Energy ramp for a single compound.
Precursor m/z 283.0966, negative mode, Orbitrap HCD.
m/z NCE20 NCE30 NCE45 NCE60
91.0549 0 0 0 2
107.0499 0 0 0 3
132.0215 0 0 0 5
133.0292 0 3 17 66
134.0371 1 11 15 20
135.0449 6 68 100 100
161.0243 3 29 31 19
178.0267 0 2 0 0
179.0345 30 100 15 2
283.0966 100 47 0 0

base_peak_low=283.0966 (C17H15O4-); base_peak_high=135.0449 (C8H7O2-)
1. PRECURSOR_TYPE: [M-H]-
2. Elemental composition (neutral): C17H16O4
3. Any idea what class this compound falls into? Cinnamic acids and derivatives / Hydroxycinnamic acids and derivatives
4. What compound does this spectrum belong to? Caffeic acid phenethyl ester
5. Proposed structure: O=C(C=Cc1ccc(O)c(O)c1)OCCc1ccccc1
6. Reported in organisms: Populus violascens, Populus szechuanica and 1 more
